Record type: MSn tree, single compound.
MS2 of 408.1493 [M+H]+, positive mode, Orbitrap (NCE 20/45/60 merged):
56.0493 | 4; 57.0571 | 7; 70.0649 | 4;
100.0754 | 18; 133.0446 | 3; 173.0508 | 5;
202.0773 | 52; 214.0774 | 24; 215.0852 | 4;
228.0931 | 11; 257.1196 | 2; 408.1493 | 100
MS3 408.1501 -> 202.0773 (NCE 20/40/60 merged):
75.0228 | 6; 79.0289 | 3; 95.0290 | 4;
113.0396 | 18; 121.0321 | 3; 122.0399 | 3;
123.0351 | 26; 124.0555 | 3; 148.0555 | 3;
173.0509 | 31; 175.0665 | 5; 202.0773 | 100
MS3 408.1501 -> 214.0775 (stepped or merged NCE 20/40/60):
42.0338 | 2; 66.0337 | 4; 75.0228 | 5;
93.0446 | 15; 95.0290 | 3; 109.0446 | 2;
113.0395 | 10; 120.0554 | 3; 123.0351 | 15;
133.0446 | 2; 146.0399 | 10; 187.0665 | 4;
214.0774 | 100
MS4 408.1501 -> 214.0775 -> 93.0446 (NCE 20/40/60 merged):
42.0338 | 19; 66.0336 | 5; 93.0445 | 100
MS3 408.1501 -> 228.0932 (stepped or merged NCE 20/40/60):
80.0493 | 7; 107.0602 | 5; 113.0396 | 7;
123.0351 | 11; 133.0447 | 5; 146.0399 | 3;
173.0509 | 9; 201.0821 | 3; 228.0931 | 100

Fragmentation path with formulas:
C18H23FN5O3S+ -(C7H14N2O3S)-> C11H9FN3+
C18H23FN5O3S+ -(C6H14N2O3S)-> C12H9FN3+
C18H23FN5O3S+ -(C5H12N2O3S)-> C13H11FN3+
- Assigned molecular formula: C18H22FN5O3S
- Structural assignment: CN(C1CN(c2ccc(-c3ccc(F)cc3)nn2)C1)S(=O)(=O)N1CCOCC1
